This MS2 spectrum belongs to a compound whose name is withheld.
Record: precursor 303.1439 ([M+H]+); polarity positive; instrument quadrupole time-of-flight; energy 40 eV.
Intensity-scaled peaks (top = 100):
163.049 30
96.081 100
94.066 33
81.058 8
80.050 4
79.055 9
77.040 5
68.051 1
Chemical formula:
C13H17F3N4O
Please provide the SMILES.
Cn1nc(C(F)(F)F)cc1CNC(=O)C12CCC1CNC2
